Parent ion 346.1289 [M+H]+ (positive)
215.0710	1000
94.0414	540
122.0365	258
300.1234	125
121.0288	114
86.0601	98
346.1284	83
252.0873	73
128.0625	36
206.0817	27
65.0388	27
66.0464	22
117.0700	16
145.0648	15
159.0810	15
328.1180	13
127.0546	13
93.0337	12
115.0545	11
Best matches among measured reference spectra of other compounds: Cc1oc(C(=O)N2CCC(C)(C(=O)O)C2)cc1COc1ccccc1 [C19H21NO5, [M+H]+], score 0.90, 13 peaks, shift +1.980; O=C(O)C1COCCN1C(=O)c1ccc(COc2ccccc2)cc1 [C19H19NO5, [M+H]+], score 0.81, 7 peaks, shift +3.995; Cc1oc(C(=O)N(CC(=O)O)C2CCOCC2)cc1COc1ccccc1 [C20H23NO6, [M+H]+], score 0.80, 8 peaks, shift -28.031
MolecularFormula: C18H19NO6
MS2 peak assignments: 300.1234 C17H18NO4+; 215.0710 C13H11O3+; 122.0365 C7H6O2+; 121.0288 C7H5O2+; 94.0414 C6H6O+
Which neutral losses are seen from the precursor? CH2O2 (formic acid (or H2O + CO)) to 300.1234
Moieties: carboxylic acid; amide; benzene ring; morpholine; furan
Please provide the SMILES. Cc1oc(C(=O)N2CCOCC2C(=O)O)cc1COc1ccccc1
Instrument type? Bruker timsTOF Pro 2
Energy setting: 20/40/60 eV combined
Collision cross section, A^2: 182.7
